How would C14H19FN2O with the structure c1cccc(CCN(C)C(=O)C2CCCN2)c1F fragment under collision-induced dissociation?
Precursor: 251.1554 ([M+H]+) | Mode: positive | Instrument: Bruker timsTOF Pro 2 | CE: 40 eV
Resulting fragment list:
68.049 2
70.065 100
77.038 3
103.055 22
123.061 53
154.103 6
